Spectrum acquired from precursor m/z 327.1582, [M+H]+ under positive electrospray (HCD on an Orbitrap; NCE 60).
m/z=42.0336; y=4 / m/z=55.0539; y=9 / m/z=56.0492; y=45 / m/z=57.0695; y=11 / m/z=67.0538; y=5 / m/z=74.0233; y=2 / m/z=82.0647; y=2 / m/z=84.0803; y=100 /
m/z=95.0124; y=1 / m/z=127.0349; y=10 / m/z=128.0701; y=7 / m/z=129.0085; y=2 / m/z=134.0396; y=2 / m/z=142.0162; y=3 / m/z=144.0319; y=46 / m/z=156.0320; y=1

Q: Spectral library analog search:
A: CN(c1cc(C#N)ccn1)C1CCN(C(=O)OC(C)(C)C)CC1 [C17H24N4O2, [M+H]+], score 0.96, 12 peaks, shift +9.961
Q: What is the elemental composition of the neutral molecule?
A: C15H23ClN4O2
Q: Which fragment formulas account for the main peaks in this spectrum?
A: 144.0319 C5H7ClN3+, 84.0803 C5H10N+, 57.0695 C4H9+, 56.0492 C3H6N+, 55.0539 C4H7+
Q: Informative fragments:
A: 84.0803 = tetrahydropyridinium (piperidine type), 57.0695 = butyl cation
Q: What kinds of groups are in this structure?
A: carbamate; piperidine; pyrimidine; aryl chloride
Q: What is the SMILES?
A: CN(c1ncc(Cl)cn1)C1CCN(C(=O)OC(C)(C)C)CC1
